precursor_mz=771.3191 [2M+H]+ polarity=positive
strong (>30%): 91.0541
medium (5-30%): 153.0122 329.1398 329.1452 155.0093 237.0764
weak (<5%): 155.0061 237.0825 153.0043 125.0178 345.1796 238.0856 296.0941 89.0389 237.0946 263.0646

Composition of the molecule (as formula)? C21H24ClN3O2
Resolved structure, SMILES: Cc1ccc(Cl)cc1C(=O)N1CCN(C(=O)N(C)Cc2ccccc2)CC1
MS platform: Bruker timsTOF Pro 2
CE: 60 eV
CCS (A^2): 280.5
